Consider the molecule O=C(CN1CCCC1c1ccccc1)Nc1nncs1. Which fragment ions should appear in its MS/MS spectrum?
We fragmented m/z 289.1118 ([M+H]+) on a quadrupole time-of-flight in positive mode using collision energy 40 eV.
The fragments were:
- Strong (> 30 %): 91.055 / 131.086 / 160.113
- Medium (5–30 %): 68.050 / 102.013 / 116.062 / 129.070 / 143.086
CCS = 165.3
